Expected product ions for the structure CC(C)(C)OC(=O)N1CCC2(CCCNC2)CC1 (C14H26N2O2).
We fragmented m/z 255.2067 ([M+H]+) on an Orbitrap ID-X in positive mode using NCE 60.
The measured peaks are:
44.050/9% C2H6N+|55.054/3% C4H7+|56.049/5% C3H6N+|57.070/3% C4H9+|67.054/10% C5H7+|70.065/4% C4H8N+|79.054/4% C6H7+|81.070/3% C6H9+|82.065/3% C5H8N+|84.081/3% C5H10N+|93.070/5% C7H9+|95.085/5% C7H11+|96.081/4% C6H10N+|109.101/11% C8H13+|110.096/6% C7H12N+|124.112/9% C8H14N+|126.128/6% C8H16N+|138.128/45% C9H16N+|155.154/100% C9H19N2+|199.144/19% C10H19N2O2+
